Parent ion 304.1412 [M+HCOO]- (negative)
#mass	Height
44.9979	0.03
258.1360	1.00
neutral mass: 259.1433
candidate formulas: C13H25NS2 (+0.6 ppm), C13H17N5O (-1.2 ppm), C8H17F4N5 (+3.8 ppm), C12H21NO5 (+4.0 ppm)
formula: C13H17N5O
fragments: 258.1360 C13H16N5O-
smiles: CC(CN)C(=O)Nc1cccc(Cn2cncn2)c1
name: 3-amino-2-methyl-N-{3-[(1H-1,2,4-triazol-1-yl)methyl]phenyl}propanamide
instrument: Orbitrap ID-X
collision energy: 15% (normalized)
